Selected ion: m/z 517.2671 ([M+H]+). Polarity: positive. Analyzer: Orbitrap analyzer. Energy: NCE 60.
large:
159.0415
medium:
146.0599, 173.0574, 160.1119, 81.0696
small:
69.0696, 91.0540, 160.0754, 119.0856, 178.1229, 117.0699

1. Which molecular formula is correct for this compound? C29H35F3N2O3
2. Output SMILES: CCc1cc(C(C)=NOCc2ccc(C3CCCCC3)c(C(F)(F)F)c2)ccc1CN1CC(C(=O)O)C1
3. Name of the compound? Siponimod
